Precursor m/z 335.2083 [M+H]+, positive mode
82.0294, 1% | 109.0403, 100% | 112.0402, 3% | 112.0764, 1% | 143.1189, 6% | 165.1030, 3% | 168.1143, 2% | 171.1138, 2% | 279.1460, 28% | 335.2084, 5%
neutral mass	334.2005
formula	C17H26N4O3
smiles	CCCN(C(=O)c1cn(C(C)(C)C)nc1C)C1CC(=O)N(C)C1=O
instrument	Bruker timsTOF Pro 2
collision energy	stepped 20/40/60 eV
ccs	187.0
